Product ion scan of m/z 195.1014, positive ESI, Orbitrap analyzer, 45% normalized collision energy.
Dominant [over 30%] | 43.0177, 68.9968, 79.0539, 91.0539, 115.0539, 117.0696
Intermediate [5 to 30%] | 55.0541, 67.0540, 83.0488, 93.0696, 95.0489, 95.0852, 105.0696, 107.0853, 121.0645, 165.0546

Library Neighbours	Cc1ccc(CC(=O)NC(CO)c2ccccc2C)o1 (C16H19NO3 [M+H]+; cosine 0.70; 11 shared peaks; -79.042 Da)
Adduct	[M+H]+
Neutral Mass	194.0943
Formula	C11H14O3
Class	Pyrans / Pyranones and derivatives
Smiles	CCC=Cc1c(OC)cc(=O)oc1C
